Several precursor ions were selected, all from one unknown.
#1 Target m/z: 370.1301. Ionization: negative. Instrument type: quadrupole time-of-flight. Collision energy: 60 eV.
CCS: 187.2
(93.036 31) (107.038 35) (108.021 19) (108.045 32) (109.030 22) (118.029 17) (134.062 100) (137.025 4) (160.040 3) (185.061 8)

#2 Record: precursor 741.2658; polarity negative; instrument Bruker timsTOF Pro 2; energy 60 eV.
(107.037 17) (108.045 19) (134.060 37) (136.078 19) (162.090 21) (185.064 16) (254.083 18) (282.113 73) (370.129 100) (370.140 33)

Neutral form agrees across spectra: 371.1374 from 370.1301 as [M-H]-, 371.1365 from 741.2658 as [2M-H]-.
Formula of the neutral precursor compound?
C20H21NO6
Major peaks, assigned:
from the [2M-H]- precursor, 254.083 C15H12NO3-; 185.064 C12H9O2-; 136.078 C8H10NO-; 107.037 C6H5NO-
Assigned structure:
CCOc1ccccc1Oc1ccccc1C(=O)N1CCOC(C(=O)O)C1
